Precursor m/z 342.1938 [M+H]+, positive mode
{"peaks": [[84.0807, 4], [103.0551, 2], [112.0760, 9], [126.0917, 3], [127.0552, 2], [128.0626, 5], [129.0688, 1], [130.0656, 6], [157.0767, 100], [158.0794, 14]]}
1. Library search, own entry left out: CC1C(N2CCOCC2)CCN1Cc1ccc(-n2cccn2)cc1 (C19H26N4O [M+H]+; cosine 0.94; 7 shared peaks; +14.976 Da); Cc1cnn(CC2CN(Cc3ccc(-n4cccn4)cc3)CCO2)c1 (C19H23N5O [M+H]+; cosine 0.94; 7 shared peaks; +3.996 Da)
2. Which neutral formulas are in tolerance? C16H28N3O3P (-0.9 ppm), C18H23N5O2 (+4.0 ppm), C16H33Cl2NO2 (-6.8 ppm), C12H28FN5O3S (-9.3 ppm); 30 CHNOPSFCl formulas within 10 ppm
3. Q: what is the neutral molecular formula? C18H23N5O2
4. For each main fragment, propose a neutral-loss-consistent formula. 157.0767 C10H9N2+, 126.0917 C7H12NO+, 112.0760 C6H10NO+, 84.0807 C5H10N+
5. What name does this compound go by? N4-methyl-N1-{[4-(1H-pyrazol-1-yl)phenyl]methyl}piperidine-1,4-dicarboxamide
6. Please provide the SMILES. CNC(=O)C1CCN(C(=O)NCc2ccc(-n3cccn3)cc2)CC1
7. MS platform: Bruker timsTOF Pro 2
8. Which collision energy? 40 eV
9. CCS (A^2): 174.2
